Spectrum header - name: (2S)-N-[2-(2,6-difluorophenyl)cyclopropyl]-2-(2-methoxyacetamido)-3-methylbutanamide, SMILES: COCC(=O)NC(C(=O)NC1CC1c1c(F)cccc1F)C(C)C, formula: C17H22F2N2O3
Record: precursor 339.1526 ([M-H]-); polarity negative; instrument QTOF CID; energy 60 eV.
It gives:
93.014; 100% / 137.048; 6% / 146.043; 6% / 163.066; 5% / 175.053; 7% / 183.012; 19% / 196.021; 6% / 197.028; 5% / 200.077; 4%
